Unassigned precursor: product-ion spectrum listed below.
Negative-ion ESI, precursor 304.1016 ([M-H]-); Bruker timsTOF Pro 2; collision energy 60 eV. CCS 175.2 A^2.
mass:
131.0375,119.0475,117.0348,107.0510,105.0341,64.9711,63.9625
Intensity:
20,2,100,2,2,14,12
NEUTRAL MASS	305.1086
PRECURSOR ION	C16H18NO3S-
FRAGMENTS	117.0348 C8H5O-; 64.9711 HO2S-; 63.9625 O2S-
FORMULA	C16H19NO3S
RDBE	8
GROUPS	sulfonamide, benzene ring, furan
SMILES	O=S(=O)(NCC1CC1C1CCC1)c1cc2ccccc2o1
NAME	rac-N-{[(1R,2S)-2-cyclobutylcyclopropyl]methyl}-1-benzofuran-2-sulfonamide
